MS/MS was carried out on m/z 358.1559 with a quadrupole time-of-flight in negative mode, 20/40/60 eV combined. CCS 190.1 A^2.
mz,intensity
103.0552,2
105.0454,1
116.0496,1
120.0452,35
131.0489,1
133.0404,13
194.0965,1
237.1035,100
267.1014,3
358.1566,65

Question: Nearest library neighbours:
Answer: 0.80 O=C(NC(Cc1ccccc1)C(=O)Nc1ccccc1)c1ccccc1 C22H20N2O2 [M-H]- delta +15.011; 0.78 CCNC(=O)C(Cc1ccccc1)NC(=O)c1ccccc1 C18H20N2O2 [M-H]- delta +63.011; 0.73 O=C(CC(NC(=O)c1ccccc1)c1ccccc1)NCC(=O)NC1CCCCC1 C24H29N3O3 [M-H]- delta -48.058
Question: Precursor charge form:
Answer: [M-H]-
Question: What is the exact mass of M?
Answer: 359.1634
Question: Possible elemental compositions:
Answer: C22H21N3O2 (-0.6 ppm), C16H26ClF4NO (-2.0 ppm), C15H26N3O5P (+6.0 ppm), C10H18F5N9 (+7.4 ppm), C10H27ClN7O3P (+8.4 ppm); 63 CHNOPSFCl formulas within 10 ppm
Question: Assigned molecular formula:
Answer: C22H21N3O2
Question: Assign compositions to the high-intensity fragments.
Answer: 237.1035 C15H13N2O-; 133.0404 C7H5N2O-; 120.0452 C7H6NO-
Question: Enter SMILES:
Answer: O=C(NC(Cc1ccccc1)C(=O)NCc1ccccn1)c1ccccc1
Question: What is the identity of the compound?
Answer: 3-phenyl-2-(phenylformamido)-N-[(pyridin-2-yl)methyl]propanamide
